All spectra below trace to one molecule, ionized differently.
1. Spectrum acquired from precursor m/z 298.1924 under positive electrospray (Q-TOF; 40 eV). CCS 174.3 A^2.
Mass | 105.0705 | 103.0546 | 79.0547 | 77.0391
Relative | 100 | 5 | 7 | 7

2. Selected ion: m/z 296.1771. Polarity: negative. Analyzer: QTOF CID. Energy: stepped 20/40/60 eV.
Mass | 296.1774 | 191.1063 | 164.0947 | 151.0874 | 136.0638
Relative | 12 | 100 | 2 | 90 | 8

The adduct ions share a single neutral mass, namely 297.1851 from 298.1924 as [M+H]+, 297.1844 from 296.1771 as [M-H]-.
- Molecular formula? C18H23N3O
- Annotate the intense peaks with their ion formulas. from the [M-H]- precursor, 191.1063 C10H13N3O-; 151.0874 C8H11N2O-; 136.0638 C7H8N2O-
- Structure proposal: Cc1cccc(Cn2nc(C(C)(C)C)c(CCC#N)c2O)c1
- Proper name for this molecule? 3-{3-tert-butyl-5-hydroxy-1-[(3-methylphenyl)methyl]-1H-pyrazol-4-yl}propanenitrile
